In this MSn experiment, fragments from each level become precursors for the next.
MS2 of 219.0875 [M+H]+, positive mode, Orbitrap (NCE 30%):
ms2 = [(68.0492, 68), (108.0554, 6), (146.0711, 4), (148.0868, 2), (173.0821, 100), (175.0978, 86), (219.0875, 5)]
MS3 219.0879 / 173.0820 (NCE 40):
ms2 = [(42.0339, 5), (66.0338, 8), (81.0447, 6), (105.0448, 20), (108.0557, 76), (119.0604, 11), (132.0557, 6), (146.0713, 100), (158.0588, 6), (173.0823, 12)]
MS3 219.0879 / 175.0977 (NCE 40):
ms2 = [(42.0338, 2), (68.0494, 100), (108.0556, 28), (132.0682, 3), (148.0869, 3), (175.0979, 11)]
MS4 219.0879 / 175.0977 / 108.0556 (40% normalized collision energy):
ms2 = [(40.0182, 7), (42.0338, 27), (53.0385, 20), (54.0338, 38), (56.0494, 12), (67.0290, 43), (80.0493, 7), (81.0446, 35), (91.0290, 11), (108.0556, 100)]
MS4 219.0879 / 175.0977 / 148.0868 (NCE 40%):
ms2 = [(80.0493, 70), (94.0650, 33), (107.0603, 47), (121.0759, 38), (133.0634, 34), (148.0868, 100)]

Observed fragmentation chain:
C10H11N4O2+, minus CH2O2 gives C9H9N4+
C10H11N4O2+, minus CO2 gives C9H11N4+, minus CHN gives C8H10N3+
Formula: C10H10N4O2
Smiles: Cc1cnc(-c2ccn(C)n2)nc1C(=O)O
